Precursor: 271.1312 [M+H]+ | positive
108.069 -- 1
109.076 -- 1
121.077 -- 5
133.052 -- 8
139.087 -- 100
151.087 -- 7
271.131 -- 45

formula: C13H14N6O
precursor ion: C13H15N6O+
smiles: N#Cc1nccnc1NCC1CCOC1c1ncc[nH]1
instrument: Bruker timsTOF Pro 2
collision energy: 20 eV
ccs: 157.9
